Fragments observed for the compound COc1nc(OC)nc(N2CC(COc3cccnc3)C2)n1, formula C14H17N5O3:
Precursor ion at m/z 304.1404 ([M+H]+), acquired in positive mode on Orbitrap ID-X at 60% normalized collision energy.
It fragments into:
68.0494 84 C4H6N+
69.0446 610
71.0603 155
72.0443 398
78.0337 80 C5H4N+
83.0239 218
95.0602 96
96.0442 573 C5H6NO+
109.0759 170
110.0599 132 C6H8NO+
133.0521 204 C8H7NO+
140.0453 152 C5H6N3O2+
148.0756 73 C9H10NO+
169.0719 999 C6H9N4O2+
195.0874 101 C8H11N4O2+
209.1033 484 C9H13N4O2+
